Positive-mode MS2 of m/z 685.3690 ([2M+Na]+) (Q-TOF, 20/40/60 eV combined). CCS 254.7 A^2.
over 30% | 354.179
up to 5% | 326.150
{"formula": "C18H25N3O3", "smiles": "CCOC(=O)c1cccnc1NC1CCC(C(=O)N2CCCC2)C1"}
